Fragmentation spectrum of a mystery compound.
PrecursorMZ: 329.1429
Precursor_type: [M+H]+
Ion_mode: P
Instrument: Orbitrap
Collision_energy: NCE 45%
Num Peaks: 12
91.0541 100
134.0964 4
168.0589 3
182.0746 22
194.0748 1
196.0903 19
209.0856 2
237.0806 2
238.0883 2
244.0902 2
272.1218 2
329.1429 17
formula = C17H20N4OS
smiles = CSc1nc(C)cc(N2CCN(Cc3ccccc3)C(=O)C2)n1
